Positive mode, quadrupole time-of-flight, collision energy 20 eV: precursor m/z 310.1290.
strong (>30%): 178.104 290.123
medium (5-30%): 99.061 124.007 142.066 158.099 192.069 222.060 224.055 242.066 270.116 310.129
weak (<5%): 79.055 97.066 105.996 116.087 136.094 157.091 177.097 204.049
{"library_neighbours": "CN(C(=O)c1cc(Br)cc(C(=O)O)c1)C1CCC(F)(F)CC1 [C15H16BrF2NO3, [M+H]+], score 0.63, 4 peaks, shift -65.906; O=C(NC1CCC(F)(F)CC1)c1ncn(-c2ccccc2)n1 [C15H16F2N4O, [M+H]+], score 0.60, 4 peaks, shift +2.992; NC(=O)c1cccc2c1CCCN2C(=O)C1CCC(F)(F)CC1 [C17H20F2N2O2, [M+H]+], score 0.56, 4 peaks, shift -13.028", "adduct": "[M+H]+", "candidate_formulas": "C8H16F5N5O2 (-2.2 ppm), C13H21F2NO3S (+2.3 ppm), C9H20N5O5P (+4.9 ppm); 29 CHNOPSFCl formulas within 10 ppm", "formula": "C13H21F2NO3S", "fragments": "290.123 C13H21FNO3S+, 178.104 C8H14F2NO+, 158.099 C8H13FNO+", "smiles": "O=C(CS(=O)(=O)C1CCCC1)NC1CCC(F)(F)CC1"}
